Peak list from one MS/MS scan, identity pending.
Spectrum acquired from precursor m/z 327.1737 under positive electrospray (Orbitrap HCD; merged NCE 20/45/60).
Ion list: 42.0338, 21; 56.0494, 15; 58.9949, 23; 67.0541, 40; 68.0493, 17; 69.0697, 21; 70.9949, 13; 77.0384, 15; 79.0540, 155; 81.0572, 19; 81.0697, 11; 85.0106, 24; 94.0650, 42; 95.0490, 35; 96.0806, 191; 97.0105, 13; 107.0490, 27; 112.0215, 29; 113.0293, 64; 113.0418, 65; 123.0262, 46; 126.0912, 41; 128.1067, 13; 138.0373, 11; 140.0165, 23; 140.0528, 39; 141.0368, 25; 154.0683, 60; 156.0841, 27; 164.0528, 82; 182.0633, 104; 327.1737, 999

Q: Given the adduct [M+H]+, what is the neutral mass? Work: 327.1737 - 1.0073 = 326.1664 Da.
19 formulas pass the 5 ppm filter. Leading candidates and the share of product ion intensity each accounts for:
C16H26N2O3S 0.0 ppm, 100%
C10H27N6O2PS +3.2 ppm, 77%
C9H23FN8O2S +4.8 ppm, 77%
Taking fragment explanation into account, C16H26N2O3S ranks highest (0.0 ppm; RDBE 5).
Here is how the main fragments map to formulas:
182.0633 C9H12NOS+, loss of C7H15NO2
164.0528 C9H10NS+, loss of C7H17NO3
154.0683 C8H12NS+, loss of C8H15NO3
126.0912 C7H12NO+, loss of C9H15NO2S
123.0262 C7H7S+, loss of C9H20N2O3
113.0293 C5H7NS+, loss of C11H20NO3
96.0806 C6H10N+, loss of C10H17NO3S
94.0650 C6H8N+, loss of C10H19NO3S
79.0540 C6H7+, loss of C10H20N2O3S
Structural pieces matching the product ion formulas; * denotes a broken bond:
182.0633 *C(=O)c1sc(C)nc1CC(C)C
154.0683 *c1sc(C)nc1CC(C)C
126.0912 *N1CCC(*)(COC)CC1
113.0293 *Cc1nc(C)sc1*
The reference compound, O(C)CC1(O)CCN(C(=O)c2sc(C)nc2CC(C)C)CC1, has the formula C16H26N2O3S.
